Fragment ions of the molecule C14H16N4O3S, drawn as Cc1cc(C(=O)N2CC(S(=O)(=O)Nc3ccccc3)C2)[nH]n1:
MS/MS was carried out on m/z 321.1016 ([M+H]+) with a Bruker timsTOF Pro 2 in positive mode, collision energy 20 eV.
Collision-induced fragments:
big peaks: m/z 109.040 [C5H5N2O+],132.081,321.102 [C14H17N4O3S+]
mid-size peaks: m/z 164.082 [C8H10N3O+],213.070 [C9H13N2O2S+]
small peaks: m/z 106.066,126.067 [C5H8N3O+],257.141
CCS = 174.6
